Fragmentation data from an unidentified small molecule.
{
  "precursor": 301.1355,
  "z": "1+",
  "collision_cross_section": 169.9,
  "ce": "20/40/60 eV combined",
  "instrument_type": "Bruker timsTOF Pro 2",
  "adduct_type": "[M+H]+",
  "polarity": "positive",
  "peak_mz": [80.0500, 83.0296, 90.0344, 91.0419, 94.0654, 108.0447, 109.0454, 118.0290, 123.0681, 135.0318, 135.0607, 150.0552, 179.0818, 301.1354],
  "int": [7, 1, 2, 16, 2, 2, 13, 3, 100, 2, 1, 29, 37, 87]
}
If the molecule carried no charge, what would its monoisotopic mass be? 300.1274. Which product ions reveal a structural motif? 109.0454 = fluorobenzyl. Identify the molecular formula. C17H17FN2O2. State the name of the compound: 1-[2-(2-fluorophenyl)azetidin-1-yl]-2-(5-methoxypyridin-2-yl)ethan-1-one. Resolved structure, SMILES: COc1ccc(CC(=O)N2CCC2c2ccccc2F)nc1.
